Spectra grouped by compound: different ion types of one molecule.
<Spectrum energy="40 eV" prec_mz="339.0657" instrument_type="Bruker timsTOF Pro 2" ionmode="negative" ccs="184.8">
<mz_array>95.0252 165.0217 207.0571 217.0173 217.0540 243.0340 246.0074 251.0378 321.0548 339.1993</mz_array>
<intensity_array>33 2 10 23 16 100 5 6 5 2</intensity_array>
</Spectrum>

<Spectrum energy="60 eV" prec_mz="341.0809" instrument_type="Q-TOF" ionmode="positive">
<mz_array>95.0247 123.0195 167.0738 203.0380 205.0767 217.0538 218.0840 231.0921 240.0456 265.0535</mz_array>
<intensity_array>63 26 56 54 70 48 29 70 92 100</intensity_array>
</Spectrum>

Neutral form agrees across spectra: 340.0730 from 339.0657 as [M-H]-, 340.0736 from 341.0809 as [M+H]+.
Neutral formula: C17H13ClN4O2. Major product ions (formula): from the [M-H]- precursor, 246.0074 C11H5ClN3O2-; 243.0340 C13H8ClN2O-; 217.0540 C12H10ClN2-; 207.0571 C13H7N2O-; 95.0252 C4H3N2O-. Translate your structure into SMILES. O=C(Nc1ccc(Cl)cc1Nc1ccccc1)c1ccc(=O)[nH]n1.
